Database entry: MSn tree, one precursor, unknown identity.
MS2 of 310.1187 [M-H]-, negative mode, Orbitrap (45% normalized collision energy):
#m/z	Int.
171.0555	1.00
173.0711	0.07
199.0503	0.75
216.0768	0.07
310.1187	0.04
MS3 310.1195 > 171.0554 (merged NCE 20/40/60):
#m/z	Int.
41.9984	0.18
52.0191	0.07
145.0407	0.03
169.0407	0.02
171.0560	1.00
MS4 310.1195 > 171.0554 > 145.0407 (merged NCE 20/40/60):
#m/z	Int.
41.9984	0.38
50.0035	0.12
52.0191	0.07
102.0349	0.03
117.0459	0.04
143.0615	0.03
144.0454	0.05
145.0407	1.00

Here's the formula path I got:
C17H16N3O3- -(C7H9NO2)-> C10H7N2O- -(C2H2)-> C8H5N2O-
{"formula": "C17H17N3O3", "smiles": "O=C(CCc1nc(=O)c2ccccc2[nH]1)NCCc1ccco1"}
